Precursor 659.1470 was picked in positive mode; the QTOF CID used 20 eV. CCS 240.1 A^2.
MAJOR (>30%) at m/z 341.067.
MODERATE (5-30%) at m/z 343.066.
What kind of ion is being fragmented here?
[2M+Na]+
Neutral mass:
318.0787
What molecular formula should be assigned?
C14H14N4O3S
